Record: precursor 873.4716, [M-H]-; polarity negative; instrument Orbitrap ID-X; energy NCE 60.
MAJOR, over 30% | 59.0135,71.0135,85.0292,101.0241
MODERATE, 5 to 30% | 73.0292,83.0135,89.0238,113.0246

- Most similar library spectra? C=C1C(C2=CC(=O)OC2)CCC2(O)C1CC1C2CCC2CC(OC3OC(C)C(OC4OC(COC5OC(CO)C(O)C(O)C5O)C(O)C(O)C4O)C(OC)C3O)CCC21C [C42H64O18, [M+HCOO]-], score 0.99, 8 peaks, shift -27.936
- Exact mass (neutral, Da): 874.4773
- What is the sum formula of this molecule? C40H74O20
- Assign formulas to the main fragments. 101.0241 C4H5O3-, 71.0135 C3H3O2-, 59.0135 C2H3O2-
- Product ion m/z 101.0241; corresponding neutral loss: C36H68O17
- What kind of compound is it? Fatty acyl glycosides
- Which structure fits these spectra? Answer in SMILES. C(CCCCCCCCC(CCCCCC(C)OC1OC(CO)C(O)C(O)C1O)OC1OC(CO)C(O)C(O)C1O)CCC(CC(=O)O)OC1OC(CO)C(O)C(O)C1O
- What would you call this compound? 3,15,21-tris[[(2R,3R,4S,5S,6R)-3,4,5-trihydroxy-6-(hydroxymethyl)oxan-2-yl]oxy]docosanoic acid
